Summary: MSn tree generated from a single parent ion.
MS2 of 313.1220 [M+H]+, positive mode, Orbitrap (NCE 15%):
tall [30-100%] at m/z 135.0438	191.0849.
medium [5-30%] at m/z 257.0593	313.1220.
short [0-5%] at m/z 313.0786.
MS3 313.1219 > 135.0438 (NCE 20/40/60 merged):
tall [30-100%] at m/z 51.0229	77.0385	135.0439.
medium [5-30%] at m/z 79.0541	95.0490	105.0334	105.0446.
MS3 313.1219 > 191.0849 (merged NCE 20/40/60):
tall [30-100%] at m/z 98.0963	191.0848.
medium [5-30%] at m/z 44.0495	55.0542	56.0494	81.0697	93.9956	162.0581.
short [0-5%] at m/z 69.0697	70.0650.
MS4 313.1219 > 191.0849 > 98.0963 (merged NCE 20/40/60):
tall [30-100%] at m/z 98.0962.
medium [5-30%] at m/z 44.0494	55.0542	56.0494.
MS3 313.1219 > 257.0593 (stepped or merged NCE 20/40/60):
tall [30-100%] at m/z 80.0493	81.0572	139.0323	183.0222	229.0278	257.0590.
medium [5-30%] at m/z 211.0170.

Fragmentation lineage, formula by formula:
C14H21N2O4S+ -(C6H14N2O2S)-> C8H7O2+
C14H21N2O4S+ -(C7H6O2)-> C7H15N2O2S+ -(CH3NO2S)-> C6H12N+
C14H21N2O4S+ -(C4H8)-> C10H13N2O4S+
FORMULA	C14H20N2O4S
SMILES	O=S(=O)(NCc1ccc2c(c1)OCO2)N1CCCCCC1
